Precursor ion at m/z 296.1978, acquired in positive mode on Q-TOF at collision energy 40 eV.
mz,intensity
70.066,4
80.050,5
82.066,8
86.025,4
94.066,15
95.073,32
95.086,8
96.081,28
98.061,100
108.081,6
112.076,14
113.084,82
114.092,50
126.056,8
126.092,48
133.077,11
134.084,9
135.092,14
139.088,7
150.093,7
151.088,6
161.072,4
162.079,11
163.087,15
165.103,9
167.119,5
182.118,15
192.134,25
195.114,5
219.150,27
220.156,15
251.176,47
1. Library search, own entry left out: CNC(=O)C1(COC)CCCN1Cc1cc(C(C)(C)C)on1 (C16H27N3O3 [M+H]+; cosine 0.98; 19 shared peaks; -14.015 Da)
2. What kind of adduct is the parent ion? [M+H]+
3. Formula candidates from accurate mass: C12H26FN3O4 (-0.7 ppm), C15H25N3O3 (+3.2 ppm), C13H27F2N3S (+3.9 ppm), C12H29N3O3S (-8.3 ppm), C15H28ClF2N (+9.1 ppm); 14 CHNOPSFCl formulas within 10 ppm
4. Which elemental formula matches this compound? C15H25N3O3
5. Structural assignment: COCC1(C(N)=O)CCCN1Cc1cc(C(C)(C)C)on1
